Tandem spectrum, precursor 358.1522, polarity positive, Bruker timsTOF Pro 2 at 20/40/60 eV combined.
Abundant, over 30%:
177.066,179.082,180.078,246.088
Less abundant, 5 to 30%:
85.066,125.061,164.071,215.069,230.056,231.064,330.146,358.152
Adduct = [M+H]+
Neutral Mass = 357.1437
Formula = C17H19N5O4
Precursor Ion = C17H20N5O4+
Fragments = 179.082 C9H11N2O2+; 177.066 C9H9N2O2+; 125.061 C7H9O2+; 85.066 C5H9O+
Smiles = COc1ccc(-c2noc(-c3cn(CC4(C)COC4)nn3)n2)cc1OC
